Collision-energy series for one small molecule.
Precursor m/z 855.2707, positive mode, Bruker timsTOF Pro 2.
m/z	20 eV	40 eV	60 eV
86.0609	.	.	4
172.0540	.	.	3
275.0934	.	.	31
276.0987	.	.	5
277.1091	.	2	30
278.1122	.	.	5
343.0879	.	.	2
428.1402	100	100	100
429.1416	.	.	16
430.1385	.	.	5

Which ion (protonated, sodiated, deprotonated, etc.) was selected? [2M+H]+. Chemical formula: C20H21N5O4S. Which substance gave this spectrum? N-[4-methyl-3-(morpholine-4-sulfonyl)phenyl]-1-(pyridin-3-yl)-1H-pyrazole-4-carboxamide. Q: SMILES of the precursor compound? Cc1ccc(NC(=O)c2cnn(-c3cccnc3)c2)cc1S(=O)(=O)N1CCOCC1.
